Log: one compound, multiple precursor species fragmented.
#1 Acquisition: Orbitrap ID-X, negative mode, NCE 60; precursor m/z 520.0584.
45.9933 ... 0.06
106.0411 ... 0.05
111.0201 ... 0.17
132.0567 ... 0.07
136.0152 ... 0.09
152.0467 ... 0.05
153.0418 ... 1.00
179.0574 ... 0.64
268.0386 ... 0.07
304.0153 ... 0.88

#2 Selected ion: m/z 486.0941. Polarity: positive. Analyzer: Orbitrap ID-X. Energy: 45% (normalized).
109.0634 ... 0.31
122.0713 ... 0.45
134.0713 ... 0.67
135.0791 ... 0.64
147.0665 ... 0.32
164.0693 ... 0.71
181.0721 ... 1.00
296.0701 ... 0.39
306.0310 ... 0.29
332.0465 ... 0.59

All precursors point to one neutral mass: 485.0890 from 520.0584 as [M+Cl]-, 485.0868 from 486.0941 as [M+H]+.
Formula: C20H17Cl2N9O2
Fragments: from the [M+Cl]- precursor, 304.0153 C13H8Cl2N5-; 179.0574 C7H7N4O2-; 153.0418 C5H5N4O2-; 136.0152 C5H2N3O2-; 132.0567 C7H6N3-
Class: Diazines / Pyrimidines and pyrimidine derivatives
Smiles: Nc1nc(NCCNc2ncc(-n3ccnc3)c(-c3ccc(Cl)cc3Cl)n2)ccc1[N+](=O)[O-]
